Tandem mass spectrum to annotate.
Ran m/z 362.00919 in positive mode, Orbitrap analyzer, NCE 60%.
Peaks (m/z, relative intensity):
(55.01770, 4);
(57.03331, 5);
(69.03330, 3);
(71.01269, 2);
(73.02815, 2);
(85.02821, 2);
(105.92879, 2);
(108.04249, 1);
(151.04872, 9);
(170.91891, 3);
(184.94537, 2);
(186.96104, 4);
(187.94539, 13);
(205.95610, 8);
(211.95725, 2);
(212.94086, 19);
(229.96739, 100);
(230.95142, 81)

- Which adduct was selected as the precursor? [M+H]+
- Empirical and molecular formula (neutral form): C10H12BrN5O5
- Substructure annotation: alcohol; imidazole; pyrimidine; aryl bromide
- What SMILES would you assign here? C1(CO)OC(n2c(Br)nc3c(=O)nc(N)[nH]c32)C(O)C1O
- Can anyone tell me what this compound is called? 8-Bromoguanosine
